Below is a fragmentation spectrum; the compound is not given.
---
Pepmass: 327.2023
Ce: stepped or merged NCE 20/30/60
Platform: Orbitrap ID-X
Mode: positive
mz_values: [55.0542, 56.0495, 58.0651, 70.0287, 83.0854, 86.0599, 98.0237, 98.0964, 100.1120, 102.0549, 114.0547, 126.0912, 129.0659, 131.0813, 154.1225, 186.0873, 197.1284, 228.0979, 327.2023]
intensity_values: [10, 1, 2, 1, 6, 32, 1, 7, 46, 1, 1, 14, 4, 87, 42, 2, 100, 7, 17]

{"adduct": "[M+H]+", "neutral_mass": "326.1954", "precursor_ion": "C15H27N4O4+", "fragments": "197.1284 C10H17N2O2+, 154.1225 C9H16NO+, 131.0813 C5H11N2O2+, 126.0912 C7H12NO+, 100.1120 C6H14N+, 98.0964 C6H12N+, 86.0599 C4H8NO+, 55.0542 C4H7+", "formula": "C15H26N4O4", "rdbe": "5", "groups": "amide; urea; morpholine", "smiles": "NC(=O)C1CN(C(=O)NCCC(=O)N2CCCCCC2)CCO1"}
